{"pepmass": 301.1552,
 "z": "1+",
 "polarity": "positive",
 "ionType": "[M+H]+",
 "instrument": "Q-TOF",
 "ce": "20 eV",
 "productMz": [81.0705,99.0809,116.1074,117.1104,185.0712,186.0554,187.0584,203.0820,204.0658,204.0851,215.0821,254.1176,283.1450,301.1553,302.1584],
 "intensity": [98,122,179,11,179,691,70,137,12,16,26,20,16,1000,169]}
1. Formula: C17H20N2O3
2. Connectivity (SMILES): Cc1cccc2c(O)c(C(=O)NC3CCCOCC3)cnc12
